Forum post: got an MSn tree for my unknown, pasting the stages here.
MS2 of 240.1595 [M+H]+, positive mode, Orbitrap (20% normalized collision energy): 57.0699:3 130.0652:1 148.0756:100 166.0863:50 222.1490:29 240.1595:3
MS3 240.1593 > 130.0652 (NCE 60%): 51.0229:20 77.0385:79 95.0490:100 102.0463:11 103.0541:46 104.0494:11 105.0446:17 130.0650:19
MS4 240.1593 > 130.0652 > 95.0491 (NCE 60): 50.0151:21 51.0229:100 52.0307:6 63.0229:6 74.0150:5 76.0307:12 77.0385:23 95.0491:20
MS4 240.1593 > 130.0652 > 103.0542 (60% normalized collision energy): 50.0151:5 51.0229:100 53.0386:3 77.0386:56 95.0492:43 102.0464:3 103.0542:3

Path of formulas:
C13H22NO3+ -(C4H14O3)-> C9H8N+ -(CHN)-> C8H7+
What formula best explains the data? C13H21NO3
Classification: Benzyl alcohols
Exam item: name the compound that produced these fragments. Salbutamol
Q: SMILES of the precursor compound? CC(C)(C)NCC(O)c1ccc(O)c(CO)c1
